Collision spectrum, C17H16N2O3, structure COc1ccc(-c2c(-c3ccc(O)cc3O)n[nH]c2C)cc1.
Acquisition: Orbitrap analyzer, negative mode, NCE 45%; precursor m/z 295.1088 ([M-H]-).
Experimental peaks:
[197.0711,3]
[212.0944,3]
[223.0767,2]
[237.0550,12]
[251.0734,8]
[252.0891,28] <C15H12N2O2->
[279.0761,39] <C16H11N2O3->
[280.0840,100] <C16H12N2O3->
[295.1074,2] <C17H15N2O3->
